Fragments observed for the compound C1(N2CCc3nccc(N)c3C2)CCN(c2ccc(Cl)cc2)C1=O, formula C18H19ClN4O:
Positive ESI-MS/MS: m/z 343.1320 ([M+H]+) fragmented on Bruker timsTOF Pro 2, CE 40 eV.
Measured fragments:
high (>30%) | 121.0766 [C7H9N2+]
mid (5-30%) | 94.0654 [C6H8N+],133.0765 [C8H9N2+]
low (<5%) | 135.0920 [C8H11N2+],235.0639 [C12H12ClN2O+]
CCS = 185.1
